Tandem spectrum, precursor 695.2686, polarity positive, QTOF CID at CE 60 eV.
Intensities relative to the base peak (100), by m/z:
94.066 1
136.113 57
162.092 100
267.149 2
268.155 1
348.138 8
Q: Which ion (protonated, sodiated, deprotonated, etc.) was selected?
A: [2M+H]+
Q: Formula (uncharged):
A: C17H21N3O3S
Q: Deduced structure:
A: Cc1cc(C(=O)Nc2ccc(CS(N)(=O)=O)cc2)c(C)n1C1CC1
